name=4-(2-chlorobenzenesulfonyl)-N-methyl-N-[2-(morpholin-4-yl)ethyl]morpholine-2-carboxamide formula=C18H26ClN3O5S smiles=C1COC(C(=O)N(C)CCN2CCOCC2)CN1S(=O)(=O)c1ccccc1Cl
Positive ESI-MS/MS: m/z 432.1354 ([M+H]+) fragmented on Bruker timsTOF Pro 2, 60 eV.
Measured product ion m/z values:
114.056 [999] (C5H8NO2+), 128.072 [786] (C6H10NO2+), 86.061 [783] (C4H8NO+), 345.068 [241] (C14H18ClN2O4S+)
84.045 [208] (C4H6NO+), 114.092 [143] (C6H12NO+), 111.001 [135], 99.069 [103] (C5H9NO+)
174.962 [92] (C6H4ClO2S+), 170.105 [60] (C8H14N2O2+), 158.967 [55] (C6H4ClOS+), 169.098 [40] (C8H13N2O2+)
